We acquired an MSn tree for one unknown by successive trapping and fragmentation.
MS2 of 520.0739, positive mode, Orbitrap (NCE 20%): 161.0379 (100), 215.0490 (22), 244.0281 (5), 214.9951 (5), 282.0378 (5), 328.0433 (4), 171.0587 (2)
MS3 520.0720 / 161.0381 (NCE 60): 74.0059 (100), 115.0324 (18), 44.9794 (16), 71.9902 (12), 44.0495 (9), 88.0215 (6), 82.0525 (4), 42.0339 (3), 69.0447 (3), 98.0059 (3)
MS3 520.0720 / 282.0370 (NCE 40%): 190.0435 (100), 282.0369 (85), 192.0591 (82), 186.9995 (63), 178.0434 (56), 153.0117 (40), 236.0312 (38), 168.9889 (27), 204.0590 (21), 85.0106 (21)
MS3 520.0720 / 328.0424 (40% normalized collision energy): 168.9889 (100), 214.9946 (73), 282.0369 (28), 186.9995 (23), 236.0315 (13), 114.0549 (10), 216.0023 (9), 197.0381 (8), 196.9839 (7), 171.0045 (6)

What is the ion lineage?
C16H22N7O7S3+, minus C11H13N5O5S2 gives C5H9N2O2S+
1. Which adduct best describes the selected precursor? [M+H]+
2. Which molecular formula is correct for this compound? C16H21N7O7S3
3. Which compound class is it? Lactams / Beta lactams
4. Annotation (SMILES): COC1(NC(=O)CSCC(N)C(=O)O)C(=O)N2C(C(=O)O)=C(CSc3nnnn3C)CSC21
5. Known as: Cefminox
